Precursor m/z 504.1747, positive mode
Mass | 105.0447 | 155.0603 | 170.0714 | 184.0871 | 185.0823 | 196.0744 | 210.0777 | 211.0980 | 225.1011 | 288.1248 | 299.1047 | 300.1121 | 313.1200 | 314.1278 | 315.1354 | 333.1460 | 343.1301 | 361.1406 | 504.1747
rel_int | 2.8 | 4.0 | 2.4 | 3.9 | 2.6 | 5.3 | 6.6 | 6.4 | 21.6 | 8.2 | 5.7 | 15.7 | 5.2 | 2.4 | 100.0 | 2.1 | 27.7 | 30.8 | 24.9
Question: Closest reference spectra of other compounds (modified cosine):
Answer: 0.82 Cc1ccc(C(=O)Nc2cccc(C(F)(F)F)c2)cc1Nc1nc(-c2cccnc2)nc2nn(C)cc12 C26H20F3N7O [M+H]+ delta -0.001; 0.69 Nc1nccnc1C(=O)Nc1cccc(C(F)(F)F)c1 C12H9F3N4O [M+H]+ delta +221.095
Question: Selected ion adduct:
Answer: [M+H]+
Question: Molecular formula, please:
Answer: C26H20F3N7O
Question: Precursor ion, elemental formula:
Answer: C26H21F3N7O+
Question: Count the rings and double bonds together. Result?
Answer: 19
Question: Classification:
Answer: Anilides
Question: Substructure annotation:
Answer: amide; aniline nitrogen; benzene ring; pyridine; pyrazole; pyrimidine; trifluoromethyl
Question: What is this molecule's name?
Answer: NVP-BHG712
Question: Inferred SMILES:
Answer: Cc1ccc(C(=O)Nc2cccc(C(F)(F)F)c2)cc1Nc1nc(-c2cccnc2)nc2c1cnn2C
Question: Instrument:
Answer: Orbitrap ID-X, MSn scans merged into one pseudo-MS2
Question: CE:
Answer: NCE 20/30/40/45/60 merged
